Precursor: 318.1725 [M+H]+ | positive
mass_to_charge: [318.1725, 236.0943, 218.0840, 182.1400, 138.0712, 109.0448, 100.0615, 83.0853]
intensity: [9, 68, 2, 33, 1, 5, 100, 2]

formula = C16H20FN5O
smiles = C1CCCCC1n1nnnc1CNC(=O)Cc1ccc(F)cc1
instrument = Orbitrap ID-X
collision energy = NCE 20%
